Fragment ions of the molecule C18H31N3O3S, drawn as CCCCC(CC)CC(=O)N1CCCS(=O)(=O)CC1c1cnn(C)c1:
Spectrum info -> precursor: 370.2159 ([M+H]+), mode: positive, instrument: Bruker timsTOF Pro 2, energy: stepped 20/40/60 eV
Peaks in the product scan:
# MAJOR (over 30%)
107.0610 [C6H7N2+]; 213.0699; 230.0959 [C9H16N3O2S+]; 370.2175 [C18H32N3O3S+]
# MODERATE (5 to 30%)
109.0765 [C6H9N2+]; 122.0279 [C3H8NO2S+]; 171.0237; 175.0550
CCS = 277.9
